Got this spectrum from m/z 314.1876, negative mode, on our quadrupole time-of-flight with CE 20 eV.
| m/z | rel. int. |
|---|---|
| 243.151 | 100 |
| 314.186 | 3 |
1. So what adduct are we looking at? [M-H]-
2. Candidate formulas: C18H25N3O2 (+0.6 ppm), C8H26FN9OS (-5.2 ppm), C17H30ClNO2 (-5.2 ppm), C14H21N9 (+9.2 ppm); 18 CHNOPSFCl formulas within 10 ppm
3. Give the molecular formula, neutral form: C18H25N3O2
4. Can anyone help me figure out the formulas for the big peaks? 243.151 C15H19N2O-
5. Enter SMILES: CCNC(=O)N1CCC(NC(=O)c2ccc(C)c3c2CCC3)C1
6. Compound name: N-ethyl-3-(7-methyl-2,3-dihydro-1H-indene-4-amido)pyrrolidine-1-carboxamide
